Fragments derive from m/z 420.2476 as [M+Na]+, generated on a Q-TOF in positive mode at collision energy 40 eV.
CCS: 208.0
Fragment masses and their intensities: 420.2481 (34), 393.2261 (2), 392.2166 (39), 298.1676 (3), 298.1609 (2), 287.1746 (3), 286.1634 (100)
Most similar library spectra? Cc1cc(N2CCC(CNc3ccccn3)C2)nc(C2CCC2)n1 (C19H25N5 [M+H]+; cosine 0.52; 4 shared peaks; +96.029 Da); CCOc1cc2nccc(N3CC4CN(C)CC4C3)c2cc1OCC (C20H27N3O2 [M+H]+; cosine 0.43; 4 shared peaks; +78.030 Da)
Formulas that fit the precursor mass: C21H31N7O (-1.6 ppm), C17H39N3O5S (-6.7 ppm), C17H37ClFN5O2 (-9.1 ppm); 38 CHNOPSFCl formulas within 10 ppm
Which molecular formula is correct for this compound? C21H31N7O
Observed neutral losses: C2H4 (ethylene) to 392.2166
Elucidated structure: Cc1nc(C(=O)N(C)C)nc(N2CCC(NCc3cc(C4CCC4)[nH]n3)C2)c1C
